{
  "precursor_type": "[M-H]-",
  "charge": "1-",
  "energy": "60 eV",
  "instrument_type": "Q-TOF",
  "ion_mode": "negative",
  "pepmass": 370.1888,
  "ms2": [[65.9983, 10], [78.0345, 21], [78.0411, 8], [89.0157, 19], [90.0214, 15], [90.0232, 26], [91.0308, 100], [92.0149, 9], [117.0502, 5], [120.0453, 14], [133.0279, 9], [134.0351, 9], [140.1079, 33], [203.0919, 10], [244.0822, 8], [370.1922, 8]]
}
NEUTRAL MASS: 371.1957
FORMULA: C19H25N5O3
RDBE: 10
GROUPS: amide; pyridine; piperazine
SMILES: C1CCCC1CCC(=O)N1CCN(C(=O)c2ccc3n[nH]c(=O)n3c2)CC1
NAME: 6-[4-(3-cyclopentylpropanoyl)piperazine-1-carbonyl]-2H,3H-[1,2,4]triazolo[4,3-a]pyridin-3-one
